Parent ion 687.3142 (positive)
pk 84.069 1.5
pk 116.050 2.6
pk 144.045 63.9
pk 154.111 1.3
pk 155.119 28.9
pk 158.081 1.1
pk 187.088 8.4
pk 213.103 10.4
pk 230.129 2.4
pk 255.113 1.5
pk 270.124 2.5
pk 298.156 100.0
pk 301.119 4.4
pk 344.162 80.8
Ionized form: [2M+H]+
Exact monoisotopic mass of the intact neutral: 343.1532
Formula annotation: C18H21N3O4
Which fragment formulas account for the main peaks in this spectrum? 344.162 C18H22N3O4+; 298.156 C17H20N3O2+; 213.103 C13H13N2O+; 187.088 C11H11N2O+; 155.119 C8H15N2O+; 144.045 C9H6NO+
Annotation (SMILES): c1(C(=O)N2CCN(C3(C(=O)O)CCOC3)CC2)cccc(CC#N)c1
Compound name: 3-{4-[3-(cyanomethyl)benzoyl]piperazin-1-yl}oxolane-3-carboxylic acid
Instrument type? Bruker timsTOF Pro 2
Energy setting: 60 eV
CCS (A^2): 245.5
